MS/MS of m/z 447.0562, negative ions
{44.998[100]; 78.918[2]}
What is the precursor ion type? [M+HCOO]-. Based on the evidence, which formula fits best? C19H19BrN2O3. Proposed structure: COc1ccc(OCC(O)Cn2cnc(-c3ccc(Br)cc3)c2)cc1. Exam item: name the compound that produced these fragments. 1-[4-(4-Bromo-phenyl)-imidazol-1-yl]-3-(4-methoxy-phenoxy)-propan-2-ol. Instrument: Orbitrap ID-X. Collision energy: NCE 15.
